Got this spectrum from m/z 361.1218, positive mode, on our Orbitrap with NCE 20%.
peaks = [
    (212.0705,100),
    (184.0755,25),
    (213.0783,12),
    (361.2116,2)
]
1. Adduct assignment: [M+H]+
2. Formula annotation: C18H20N2O4S
3. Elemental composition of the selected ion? C18H21N2O4S+
4. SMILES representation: c1ccc2oc3cc(NS(=O)(=O)N4CCCCC4)c(OC)cc3c2c1
